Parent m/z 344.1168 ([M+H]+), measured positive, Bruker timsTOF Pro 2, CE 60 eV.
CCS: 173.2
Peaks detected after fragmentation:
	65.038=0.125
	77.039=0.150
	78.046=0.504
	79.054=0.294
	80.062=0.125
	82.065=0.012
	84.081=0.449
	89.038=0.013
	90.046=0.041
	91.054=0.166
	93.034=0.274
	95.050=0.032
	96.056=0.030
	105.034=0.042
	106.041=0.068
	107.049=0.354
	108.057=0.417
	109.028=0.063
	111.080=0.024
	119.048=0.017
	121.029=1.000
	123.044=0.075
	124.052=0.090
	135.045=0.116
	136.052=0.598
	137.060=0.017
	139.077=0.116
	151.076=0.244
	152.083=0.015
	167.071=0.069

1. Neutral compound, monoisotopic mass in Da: 343.1090
2. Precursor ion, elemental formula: C15H22NO6S+
3. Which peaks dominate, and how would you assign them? 136.052 C8H8O2+, 84.081 C5H10N+, 78.046 C6H6+
4. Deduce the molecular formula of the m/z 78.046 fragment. C6H6+
5. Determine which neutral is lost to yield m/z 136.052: C7H14NO4S
6. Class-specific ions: 84.081 = tetrahydropyridinium (piperidine type), 77.039 = phenyl
7. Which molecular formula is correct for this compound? C15H21NO6S
8. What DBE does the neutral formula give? 6
9. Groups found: carboxylic acid; methoxy; sulfonamide; benzene ring; piperidine
10. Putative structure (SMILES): COc1cc(C)c(S(=O)(=O)N2CCCCC2C(=O)O)cc1OC
